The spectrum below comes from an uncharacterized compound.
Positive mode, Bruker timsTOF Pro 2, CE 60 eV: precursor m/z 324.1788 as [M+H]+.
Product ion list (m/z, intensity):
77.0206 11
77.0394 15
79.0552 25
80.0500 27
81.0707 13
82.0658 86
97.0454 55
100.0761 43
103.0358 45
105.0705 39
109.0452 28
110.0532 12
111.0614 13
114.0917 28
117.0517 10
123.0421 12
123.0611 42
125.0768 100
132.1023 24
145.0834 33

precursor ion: C15H25F3NO3+
formula: C15H24F3NO3
rdbe: 3
smiles: COC1CC(CO)N(C(=O)CC2CCC(C(F)(F)F)CC2)C1
